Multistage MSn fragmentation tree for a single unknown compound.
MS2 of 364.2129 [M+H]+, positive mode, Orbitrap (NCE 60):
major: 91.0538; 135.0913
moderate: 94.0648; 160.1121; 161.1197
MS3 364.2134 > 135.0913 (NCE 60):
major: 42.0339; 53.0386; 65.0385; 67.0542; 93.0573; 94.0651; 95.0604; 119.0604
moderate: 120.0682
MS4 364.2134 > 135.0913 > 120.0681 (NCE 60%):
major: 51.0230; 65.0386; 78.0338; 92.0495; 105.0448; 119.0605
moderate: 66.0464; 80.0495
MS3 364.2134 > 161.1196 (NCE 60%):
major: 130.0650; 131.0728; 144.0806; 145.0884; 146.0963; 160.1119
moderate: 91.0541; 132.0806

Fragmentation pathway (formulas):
C21H26N5O+ -(C13H15N3O)-> C8H11N2+ -(CH3)-> C7H8N2+
1. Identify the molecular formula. C21H25N5O
2. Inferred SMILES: CCc1c(C(=O)NC2CCCc3nn(C)cc32)cnn1Cc1ccccc1
